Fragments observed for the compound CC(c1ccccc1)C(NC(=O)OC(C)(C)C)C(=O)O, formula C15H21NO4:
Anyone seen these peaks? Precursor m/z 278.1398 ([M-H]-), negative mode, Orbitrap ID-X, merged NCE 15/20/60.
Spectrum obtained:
204.066:100 161.060:7 41.998:6
